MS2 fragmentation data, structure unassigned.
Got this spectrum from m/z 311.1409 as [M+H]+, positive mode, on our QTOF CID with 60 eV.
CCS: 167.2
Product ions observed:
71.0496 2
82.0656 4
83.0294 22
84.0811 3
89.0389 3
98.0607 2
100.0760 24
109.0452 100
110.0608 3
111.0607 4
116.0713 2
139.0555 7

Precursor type [M+H]+; M(neutral) = 311.1409 - 1.0073 = 310.1336 Da.
10 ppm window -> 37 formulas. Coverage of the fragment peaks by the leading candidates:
C8H19FN8O2S +0.2 ppm, 98%
C15H19FN2O4 +2.4 ppm, 100%
C13H16F2N6O -5.6 ppm, 99%
C8H16F2N8O3 +7.4 ppm, 98%
C10H17F3N6O2 -9.3 ppm, 98%
No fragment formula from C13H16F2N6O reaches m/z 116.0713, yet C15H19FN2O4 explains it as C5H10NO2+.
Fragment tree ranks C15H19FN2O4 first (+2.4 ppm, RDBE 7).
With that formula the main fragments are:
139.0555 C8H8FO+, loss of C7H12N2O3
111.0607 C7H8F+, loss of C8H12N2O4
109.0452 C7H6F+, loss of C8H14N2O4; fluorobenzyl
100.0760 C5H10NO+, loss of C10H10FNO3
83.0294 C5H4F+, loss of C10H16N2O4
82.0656 C5H8N+, loss of C10H12FNO4
Substructure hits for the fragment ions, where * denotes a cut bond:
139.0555 *Cc1cc(F)ccc1OC
111.0607 *Cc1cc(F)ccc1*
109.0452 *Cc1cc(F)ccc1*
100.0760 *N1CCCC(*)(O)C1
The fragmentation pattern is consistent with COc1ccc(F)cc1CC(=O)N1CCCC(O)(C(N)=O)C1, formula C15H19FN2O4.
